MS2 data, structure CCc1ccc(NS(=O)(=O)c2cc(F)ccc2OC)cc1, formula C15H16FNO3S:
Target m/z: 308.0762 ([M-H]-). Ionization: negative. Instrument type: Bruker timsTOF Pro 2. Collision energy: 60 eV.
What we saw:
strong (>30%): 120.0823 [C8H10N-] 213.0602
medium (5-30%): 95.0302 [C6H4F-] 118.0658 [C8H8N-] 119.0747 126.0119 180.0814 193.0512 212.0520 228.0844
weak (<5%): 187.0555 292.0448 [C14H11FNO3S-]
